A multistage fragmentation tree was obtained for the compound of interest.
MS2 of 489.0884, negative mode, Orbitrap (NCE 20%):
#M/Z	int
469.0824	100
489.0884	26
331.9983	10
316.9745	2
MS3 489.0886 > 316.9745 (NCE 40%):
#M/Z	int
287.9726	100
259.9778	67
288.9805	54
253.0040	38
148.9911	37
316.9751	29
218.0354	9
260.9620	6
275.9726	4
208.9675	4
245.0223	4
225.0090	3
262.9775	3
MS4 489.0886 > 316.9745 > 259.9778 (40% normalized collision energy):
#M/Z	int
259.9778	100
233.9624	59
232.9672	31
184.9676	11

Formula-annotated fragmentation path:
C23H20Cl2FN4O3- -(C9H15FNO)-> C14H5Cl2N3O2-
Adduct	[M-H]-
Formula	C23H21Cl2FN4O3
Smiles	C=CC(=O)N1CCC(Oc2cc3c(Nc4ccc(Cl)c(Cl)c4F)ncnc3cc2OC)CC1
Name	Poziotinib
